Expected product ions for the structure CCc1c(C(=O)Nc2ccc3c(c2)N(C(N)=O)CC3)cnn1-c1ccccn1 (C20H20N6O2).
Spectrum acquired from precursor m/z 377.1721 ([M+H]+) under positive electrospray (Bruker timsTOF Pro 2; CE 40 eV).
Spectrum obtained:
133.0763;21 = C8H9N2+
145.0762;32 = C9H9N2+
155.0605;25 = C10H7N2+
172.0872;60 = C10H10N3+
174.1031;151 = C10H12N3+
200.0824;1000 = C11H10N3O+
CCS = 184.3
